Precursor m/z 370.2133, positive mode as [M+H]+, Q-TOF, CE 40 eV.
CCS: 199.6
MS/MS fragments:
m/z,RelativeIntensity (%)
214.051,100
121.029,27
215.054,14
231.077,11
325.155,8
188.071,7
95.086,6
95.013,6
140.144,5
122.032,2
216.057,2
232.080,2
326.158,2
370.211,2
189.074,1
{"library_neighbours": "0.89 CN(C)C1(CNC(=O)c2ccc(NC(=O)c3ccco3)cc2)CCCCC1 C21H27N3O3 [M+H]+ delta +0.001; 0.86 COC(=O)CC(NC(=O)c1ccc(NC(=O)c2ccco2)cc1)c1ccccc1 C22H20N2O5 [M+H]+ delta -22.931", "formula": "C21H27N3O3", "fragments": "325.155 C19H21N2O3+, 231.077 C12H11N2O3+, 214.051 C12H8NO3+", "smiles": "CN(C)CC1(CNC(=O)c2ccc(NC(=O)c3ccco3)cc2)CCCC1"}
